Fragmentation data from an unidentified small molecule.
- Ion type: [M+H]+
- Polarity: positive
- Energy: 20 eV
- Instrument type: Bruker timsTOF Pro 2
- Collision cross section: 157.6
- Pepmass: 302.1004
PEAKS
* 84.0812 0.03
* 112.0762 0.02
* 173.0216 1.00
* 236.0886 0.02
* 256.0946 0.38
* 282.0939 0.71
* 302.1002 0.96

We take [M+H]+, so the intact neutral weighs 302.1004 - 1.0073 = 301.0931 Da.
Taking C14H14F3NO3 from the 45 candidates at 10 ppm (+1.8 ppm error, RDBE 7).
Annotated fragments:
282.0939 C14H14F2NO3+, loss of hydrogen fluoride (FH)
256.0946 C13H13F3NO+, loss of formic acid (or H2O + CO) (CH2O2)
173.0216 C8H4F3O+, loss of C6H11NO2
84.0812 C5H10N+, loss of C9H5F3O3
Parts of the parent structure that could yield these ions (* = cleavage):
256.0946 *C1(C)CCN(C(=O)c2ccccc2C(F)(F)F)C1
173.0216 *C(=O)c1ccccc1C(F)(F)F
84.0812 *N1CCC(*)(C)C1
Candidate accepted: CC1(C(=O)O)CCN(C(=O)c2ccccc2C(F)(F)F)C1, C14H14F3NO3.
